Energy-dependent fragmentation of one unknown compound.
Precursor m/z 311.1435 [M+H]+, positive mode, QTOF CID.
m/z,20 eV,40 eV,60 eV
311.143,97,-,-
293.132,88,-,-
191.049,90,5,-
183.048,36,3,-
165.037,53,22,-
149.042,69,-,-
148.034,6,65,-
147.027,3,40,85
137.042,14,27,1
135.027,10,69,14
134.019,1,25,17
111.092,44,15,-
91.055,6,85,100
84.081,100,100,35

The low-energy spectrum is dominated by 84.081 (C5H10N+), the high-energy spectrum by 91.055 (C7H7+).
Q: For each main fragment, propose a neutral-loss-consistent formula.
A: 293.132 C15H21N2O2S+; 183.048 C9H11O2S+; 165.037 C9H9OS+; 149.042 C9H9S+; 148.034 C9H8S+; 147.027 C9H7S+; 137.042 C8H9S+; 135.027 C8H7S+
Q: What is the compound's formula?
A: C15H22N2O3S
Q: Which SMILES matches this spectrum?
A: CC(C)c1ccccc1S(=O)(=O)NC1CCCCNC1=O
